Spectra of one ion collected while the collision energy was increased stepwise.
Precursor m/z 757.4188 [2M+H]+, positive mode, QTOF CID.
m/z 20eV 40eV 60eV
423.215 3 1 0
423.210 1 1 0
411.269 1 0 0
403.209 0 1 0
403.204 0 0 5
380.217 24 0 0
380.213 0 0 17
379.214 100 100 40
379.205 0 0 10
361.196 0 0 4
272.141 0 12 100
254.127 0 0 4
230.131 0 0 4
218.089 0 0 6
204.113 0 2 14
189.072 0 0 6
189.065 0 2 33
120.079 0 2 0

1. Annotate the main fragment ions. 379.214 C22H27N4O2+, 204.113 C11H14N3O+, 189.065 C10H9N2O2+
2. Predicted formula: C22H26N4O2
3. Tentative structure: Cc1cccc(NC2CCN(C(=O)c3ccnc(NC(=O)C4CC4)c3)CC2)c1
